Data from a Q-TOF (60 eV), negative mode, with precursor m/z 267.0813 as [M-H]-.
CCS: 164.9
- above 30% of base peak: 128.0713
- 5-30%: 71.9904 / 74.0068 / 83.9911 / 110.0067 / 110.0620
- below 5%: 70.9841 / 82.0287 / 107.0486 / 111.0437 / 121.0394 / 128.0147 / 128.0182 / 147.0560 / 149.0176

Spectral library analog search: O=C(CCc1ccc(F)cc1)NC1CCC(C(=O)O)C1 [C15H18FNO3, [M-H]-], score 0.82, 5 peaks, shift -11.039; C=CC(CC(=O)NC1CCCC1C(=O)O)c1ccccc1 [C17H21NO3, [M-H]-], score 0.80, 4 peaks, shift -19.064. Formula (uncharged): C12H16N2O3S. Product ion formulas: 128.0713 C6H10NO2-, 110.0620 C6H8NO-, 110.0067 C5H4NS-, 83.9911 C3H2NS-. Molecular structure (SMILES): O=C(CCc1nccs1)NC1CCC(C(=O)O)C1.
